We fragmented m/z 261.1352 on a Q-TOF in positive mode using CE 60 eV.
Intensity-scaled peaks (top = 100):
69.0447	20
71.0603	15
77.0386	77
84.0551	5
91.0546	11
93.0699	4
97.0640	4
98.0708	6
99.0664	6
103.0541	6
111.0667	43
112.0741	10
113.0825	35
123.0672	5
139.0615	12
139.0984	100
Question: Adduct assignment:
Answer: [M+H]+
Question: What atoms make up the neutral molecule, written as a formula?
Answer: C13H16N4O2
Question: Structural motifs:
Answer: amide; benzene ring
Question: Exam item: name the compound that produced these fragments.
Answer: N-(1,3-dimethyl-1H-1,2,4-triazol-5-yl)-2-phenoxypropanamide
Question: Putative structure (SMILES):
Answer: c1ccc(OC(C)C(=O)Nc2nc(C)nn2C)cc1
